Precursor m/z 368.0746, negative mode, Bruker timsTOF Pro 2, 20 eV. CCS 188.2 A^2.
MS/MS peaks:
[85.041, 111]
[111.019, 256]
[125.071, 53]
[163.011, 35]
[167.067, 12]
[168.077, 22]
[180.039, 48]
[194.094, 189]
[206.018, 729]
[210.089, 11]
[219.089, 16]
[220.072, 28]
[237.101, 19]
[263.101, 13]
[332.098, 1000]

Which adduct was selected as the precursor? [M+Cl]-
PRECURSOR_FORMULA: C12H14ClF3N5O3-
In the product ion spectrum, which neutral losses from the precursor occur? ClH (hydrogen chloride) to 332.098
Neutral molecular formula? C12H14F3N5O3
Identify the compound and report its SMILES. CC(C)c1cc(NC(=O)NC(C)c2nc(C(F)(F)F)no2)no1
